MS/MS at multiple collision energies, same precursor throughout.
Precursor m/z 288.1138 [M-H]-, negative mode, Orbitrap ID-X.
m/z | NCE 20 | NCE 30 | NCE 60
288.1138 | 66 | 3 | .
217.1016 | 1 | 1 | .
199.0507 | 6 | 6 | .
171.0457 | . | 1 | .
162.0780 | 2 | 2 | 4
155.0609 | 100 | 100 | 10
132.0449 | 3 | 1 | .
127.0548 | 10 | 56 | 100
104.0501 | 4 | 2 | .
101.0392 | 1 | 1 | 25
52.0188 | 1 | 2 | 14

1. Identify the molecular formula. C18H15N3O
2. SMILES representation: O=C(NCc1ccccc1)c1cnnc(-c2ccccc2)c1
